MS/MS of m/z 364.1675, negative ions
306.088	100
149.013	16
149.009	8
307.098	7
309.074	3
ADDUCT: [M-H]-
CANDIDATE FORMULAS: C21H23N3O3 (+2.3 ppm), C11H24FN9O2S (-2.7 ppm), C13H27N5O5S (+4.1 ppm), C13H28ClN7OS (-4.6 ppm), C11H24ClF4N7 (+8.2 ppm); 53 CHNOPSFCl formulas within 10 ppm
FORMULA: C21H23N3O3
FRAGMENTS: 307.098 C17H13N3O3-; 306.088 C17H12N3O3-
RDBE: 12
SMILES: CCOc1ccc(OCC)c(NC(=O)c2ccc(Cn3cccn3)cc2)c1
NAME: N-(2,5-diethoxyphenyl)-4-[(1H-pyrazol-1-yl)methyl]benzamide
INSTRUMENT: Bruker timsTOF Pro 2
COLLISION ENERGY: 40 eV
CCS: 200.1
